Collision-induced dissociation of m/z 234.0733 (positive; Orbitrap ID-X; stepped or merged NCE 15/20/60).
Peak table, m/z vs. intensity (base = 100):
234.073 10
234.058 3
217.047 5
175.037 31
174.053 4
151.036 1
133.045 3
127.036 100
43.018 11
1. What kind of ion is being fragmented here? [M+H]+
2. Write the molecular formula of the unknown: C10H10F3NO2
3. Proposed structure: NC(CC(=O)O)c1ccc(C(F)(F)F)cc1
